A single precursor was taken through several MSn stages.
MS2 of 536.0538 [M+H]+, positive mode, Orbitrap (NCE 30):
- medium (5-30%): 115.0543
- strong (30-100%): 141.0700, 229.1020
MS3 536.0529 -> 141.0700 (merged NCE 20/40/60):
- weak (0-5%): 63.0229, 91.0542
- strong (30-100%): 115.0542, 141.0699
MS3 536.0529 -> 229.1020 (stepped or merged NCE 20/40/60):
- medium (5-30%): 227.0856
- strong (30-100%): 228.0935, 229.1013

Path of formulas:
C27H23BrNO4S+ -(C16H14BrNO4S)-> C11H9+
Question: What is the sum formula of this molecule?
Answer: C27H22BrNO4S
Question: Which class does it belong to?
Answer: Phenylpropanoids and polyketides > Cinnamic acids and derivatives
Question: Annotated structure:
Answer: COc1ccc(Br)cc1S(=O)(=O)NC(=O)C=Cc1ccccc1Cc1ccc2ccccc2c1
